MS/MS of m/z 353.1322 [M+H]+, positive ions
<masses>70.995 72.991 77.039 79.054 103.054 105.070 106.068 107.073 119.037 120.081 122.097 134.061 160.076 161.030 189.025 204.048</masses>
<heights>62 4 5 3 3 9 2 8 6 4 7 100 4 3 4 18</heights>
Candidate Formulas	C20H20N2O2S (+1.1 ppm), C19H25ClO2S (-4.1 ppm), C13H20F3N4O2P (-7.6 ppm); 89 CHNOPSFCl formulas within 10 ppm
Formula	C20H20N2O2S
Name	N-(2,5-dimethylphenyl)-2-[2-(3-methoxyphenyl)-1,3-thiazol-4-yl]acetamide
Smiles	c1sc(-c2cccc(OC)c2)nc1CC(=O)Nc1cc(C)ccc1C
Instrument	Bruker timsTOF Pro 2
Collision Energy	60 eV
Ccs	190.0
